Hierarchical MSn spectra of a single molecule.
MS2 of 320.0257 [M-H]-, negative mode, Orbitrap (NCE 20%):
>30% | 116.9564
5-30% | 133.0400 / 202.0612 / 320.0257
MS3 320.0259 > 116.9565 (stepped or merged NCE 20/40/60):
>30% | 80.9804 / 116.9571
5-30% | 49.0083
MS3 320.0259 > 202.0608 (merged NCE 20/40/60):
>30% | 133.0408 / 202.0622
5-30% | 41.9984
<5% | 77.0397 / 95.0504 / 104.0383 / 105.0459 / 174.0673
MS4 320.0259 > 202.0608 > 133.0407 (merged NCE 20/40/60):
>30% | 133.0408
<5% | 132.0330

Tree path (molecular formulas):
C14H11ClN3O2S- -(C10H9N3O2)-> C4H2ClS-
C14H11ClN3O2S- -(C4H3ClS)-> C10H8N3O2- -(C3H3NO)-> C7H5N2O-
Formula	C14H12ClN3O2S
Smiles	O=C(NCCn1cc(-c2ccoc2)cn1)c1ccc(Cl)s1
